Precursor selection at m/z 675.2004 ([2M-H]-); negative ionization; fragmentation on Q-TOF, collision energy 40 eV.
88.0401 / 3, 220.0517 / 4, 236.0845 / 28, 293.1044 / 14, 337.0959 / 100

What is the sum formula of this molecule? C16H19ClN2O4. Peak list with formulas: 337.0959 C16H18ClN2O4-, 236.0845 C13H15ClNO-, 88.0401 C3H6NO2-. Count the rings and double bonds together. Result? 8. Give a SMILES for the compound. CN(CC(=O)O)C(=O)C1CCC(=O)N(C)C1c1cccc(Cl)c1.
